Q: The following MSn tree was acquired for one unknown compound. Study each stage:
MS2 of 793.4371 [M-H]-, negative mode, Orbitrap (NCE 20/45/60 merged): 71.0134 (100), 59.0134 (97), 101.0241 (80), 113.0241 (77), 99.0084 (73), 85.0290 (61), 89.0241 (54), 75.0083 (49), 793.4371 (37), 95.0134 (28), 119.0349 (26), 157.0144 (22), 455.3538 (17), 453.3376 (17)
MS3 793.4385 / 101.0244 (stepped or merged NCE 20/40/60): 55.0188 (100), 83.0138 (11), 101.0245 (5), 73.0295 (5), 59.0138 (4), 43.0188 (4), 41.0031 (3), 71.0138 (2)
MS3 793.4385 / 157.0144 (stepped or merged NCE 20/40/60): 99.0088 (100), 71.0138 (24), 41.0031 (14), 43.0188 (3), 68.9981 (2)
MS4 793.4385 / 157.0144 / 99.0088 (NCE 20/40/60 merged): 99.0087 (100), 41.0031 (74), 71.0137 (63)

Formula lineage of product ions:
C42H65O14-, minus C38H60O11 gives C4H5O3-
C42H65O14-, minus C36H60O9 gives C6H5O5-, minus C2H2O2 gives C4H3O3-
Question: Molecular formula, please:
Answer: C42H66O14
Question: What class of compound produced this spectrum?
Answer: Prenol lipids
Question: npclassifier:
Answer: Terpenoids / Triterpenoids
Question: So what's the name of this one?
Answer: Zingibroside R1
Question: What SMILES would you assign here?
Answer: C1(OC2CCC3(C)C(CCC4(C)C3CC=C3C5CC(C)(C)CCC5(C(=O)O)CCC34C)C2(C)C)OC(C(=O)O)C(O)C(O)C1OC1OC(CO)C(O)C(O)C1O
